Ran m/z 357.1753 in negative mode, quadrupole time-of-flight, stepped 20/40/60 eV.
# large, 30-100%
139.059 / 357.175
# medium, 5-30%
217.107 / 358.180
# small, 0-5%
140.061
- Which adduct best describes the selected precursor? [M-H]-
- Suggest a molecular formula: C19H26N4OS
- Assigned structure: CCCc1cc(C(=O)NC2CCCN(c3ccc(C)nn3)C2)sc1C
